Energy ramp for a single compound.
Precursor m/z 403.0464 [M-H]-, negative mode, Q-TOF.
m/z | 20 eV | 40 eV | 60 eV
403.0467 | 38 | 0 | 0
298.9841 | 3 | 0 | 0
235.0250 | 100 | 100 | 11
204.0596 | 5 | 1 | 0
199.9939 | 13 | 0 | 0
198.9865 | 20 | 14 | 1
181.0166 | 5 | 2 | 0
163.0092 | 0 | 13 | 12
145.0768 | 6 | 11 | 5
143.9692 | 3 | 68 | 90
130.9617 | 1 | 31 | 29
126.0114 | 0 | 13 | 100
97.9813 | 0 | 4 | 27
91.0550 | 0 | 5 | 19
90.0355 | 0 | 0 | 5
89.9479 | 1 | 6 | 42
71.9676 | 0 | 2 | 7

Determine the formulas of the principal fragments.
199.9939 C8H7ClNOS-; 143.9692 C3H2N3S2-; 126.0114 C6H5ClN-; 97.9813 C2N3S-; 91.0550 C7H7-
What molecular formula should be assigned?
C18H17ClN4OS2
Give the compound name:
N-(2-chlorophenyl)-2-({5-[(2-phenylethyl)amino]-1,3,4-thiadiazol-2-yl}sulfanyl)acetamide
Elucidated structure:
O=C(CSc1nnc(NCCc2ccccc2)s1)Nc1ccccc1Cl
